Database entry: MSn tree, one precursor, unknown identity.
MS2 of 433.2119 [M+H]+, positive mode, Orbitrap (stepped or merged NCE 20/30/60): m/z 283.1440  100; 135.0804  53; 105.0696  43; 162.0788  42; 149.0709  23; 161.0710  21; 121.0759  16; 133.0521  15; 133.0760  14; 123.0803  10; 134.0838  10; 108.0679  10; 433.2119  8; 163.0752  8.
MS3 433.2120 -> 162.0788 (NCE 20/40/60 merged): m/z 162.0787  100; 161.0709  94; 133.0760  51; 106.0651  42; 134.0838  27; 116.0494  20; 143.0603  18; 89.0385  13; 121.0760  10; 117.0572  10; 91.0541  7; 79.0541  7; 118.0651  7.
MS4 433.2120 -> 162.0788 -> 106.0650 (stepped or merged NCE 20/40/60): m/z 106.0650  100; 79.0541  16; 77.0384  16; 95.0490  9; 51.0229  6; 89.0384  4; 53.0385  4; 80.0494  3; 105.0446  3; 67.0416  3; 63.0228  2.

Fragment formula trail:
C26H29N2O4+ -(C17H19O3)-> C9H10N2O+ -(C2H2NO)-> C7H8N+
{"formula": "C26H28N2O4", "smiles": "Cc1cccc(C)c1OCC(=O)Nc1cccc(NC(=O)COc2c(C)cccc2C)c1"}
